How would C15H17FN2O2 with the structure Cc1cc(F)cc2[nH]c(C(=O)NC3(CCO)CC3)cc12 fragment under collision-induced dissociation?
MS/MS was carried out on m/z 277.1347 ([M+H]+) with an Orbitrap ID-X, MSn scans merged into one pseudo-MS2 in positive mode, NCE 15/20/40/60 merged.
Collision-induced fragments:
72.081 | 5
75.023 | 8
84.080 | 100
102.091 | 27
121.045 | 37
148.056 | 15
176.051 | 29
277.136 | 8
